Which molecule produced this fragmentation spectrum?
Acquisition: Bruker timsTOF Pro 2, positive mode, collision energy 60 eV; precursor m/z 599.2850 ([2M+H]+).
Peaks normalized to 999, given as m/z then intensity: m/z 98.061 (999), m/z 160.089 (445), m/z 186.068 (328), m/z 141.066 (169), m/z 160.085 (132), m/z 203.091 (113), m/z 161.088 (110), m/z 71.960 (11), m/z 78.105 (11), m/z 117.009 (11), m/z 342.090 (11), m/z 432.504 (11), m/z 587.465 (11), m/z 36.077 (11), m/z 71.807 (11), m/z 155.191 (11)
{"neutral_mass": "299.1382", "precursor_ion": "C30H35N10O4+", "fragments": "186.068 C10H8N3O+, 141.066 C6H9N2O2+, 98.061 C5H8NO+", "formula": "C15H17N5O2", "rdbe": "10", "groups": "lactam, urea, benzene ring, pyrazole", "smiles": "CN1CC(NC(=O)Nc2cnn(-c3ccccc3)c2)CC1=O"}
